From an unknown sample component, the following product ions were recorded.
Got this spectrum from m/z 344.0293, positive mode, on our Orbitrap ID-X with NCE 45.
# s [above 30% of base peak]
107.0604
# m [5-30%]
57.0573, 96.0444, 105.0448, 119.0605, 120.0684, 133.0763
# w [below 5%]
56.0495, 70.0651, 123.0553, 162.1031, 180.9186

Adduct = [M+H]+
Formula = C13H14ClN3O2S2
Groups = aniline nitrogen; sulfonamide; pyridine; thiophene; aryl chloride
Smiles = CN(C1CN(c2ccccn2)C1)S(=O)(=O)c1ccc(Cl)s1
